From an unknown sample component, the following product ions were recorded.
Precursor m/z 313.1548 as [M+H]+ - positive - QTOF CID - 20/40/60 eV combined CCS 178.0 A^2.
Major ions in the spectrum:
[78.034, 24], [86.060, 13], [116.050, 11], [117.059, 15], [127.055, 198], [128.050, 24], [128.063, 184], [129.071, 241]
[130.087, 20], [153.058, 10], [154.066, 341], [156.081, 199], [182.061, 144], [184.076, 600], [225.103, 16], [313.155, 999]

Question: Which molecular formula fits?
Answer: C18H20N2O3
Question: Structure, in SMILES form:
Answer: CC1COC(CO)CN1C(=O)c1cncc(-c2ccccc2)c1
